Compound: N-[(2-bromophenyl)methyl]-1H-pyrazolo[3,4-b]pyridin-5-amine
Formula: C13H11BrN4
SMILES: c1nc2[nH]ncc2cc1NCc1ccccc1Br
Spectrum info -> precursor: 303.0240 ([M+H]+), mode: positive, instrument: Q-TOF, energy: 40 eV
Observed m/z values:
90.047[67]
107.048[289]
134.059[1000]
168.965[269]
195.091[38]
223.099[165]
303.024[51]
Collision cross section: 160.8
